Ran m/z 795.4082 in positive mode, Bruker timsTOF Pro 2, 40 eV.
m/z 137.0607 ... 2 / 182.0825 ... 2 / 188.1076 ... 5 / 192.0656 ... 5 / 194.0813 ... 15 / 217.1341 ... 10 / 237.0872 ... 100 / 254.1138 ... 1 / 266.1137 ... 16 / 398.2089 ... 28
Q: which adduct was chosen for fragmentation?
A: [2M+H]+
Q: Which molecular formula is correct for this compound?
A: C22H27N3O4
Q: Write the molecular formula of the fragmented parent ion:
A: C44H55N6O8+
Q: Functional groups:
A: amide; methoxy; urea; benzene ring
Q: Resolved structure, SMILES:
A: COc1cc(CNC(=O)N2CC(C)(C)C2c2ccccc2)ccc1OCC(N)=O
